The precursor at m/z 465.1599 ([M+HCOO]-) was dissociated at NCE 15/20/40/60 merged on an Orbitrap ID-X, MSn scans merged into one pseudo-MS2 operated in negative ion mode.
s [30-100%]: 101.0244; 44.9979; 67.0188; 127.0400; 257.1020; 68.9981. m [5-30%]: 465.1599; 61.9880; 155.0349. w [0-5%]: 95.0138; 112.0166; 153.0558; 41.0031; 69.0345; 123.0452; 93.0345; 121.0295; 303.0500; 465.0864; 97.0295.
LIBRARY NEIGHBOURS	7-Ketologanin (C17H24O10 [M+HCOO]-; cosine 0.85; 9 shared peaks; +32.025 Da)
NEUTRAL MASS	420.1632
FORMULA	C18H28O11
PRECURSOR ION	C19H29O13-
CLASS	Organooxygen compounds / Carbohydrates and carbohydrate conjugates
SMILES	COC(=O)C1=COC(OC2OC(CO)C(O)C(O)C2O)C2C(C)OC(OC)CC12
REPORTED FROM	Cornus officinalis, Sarracenia purpurea, Sarracenia alata
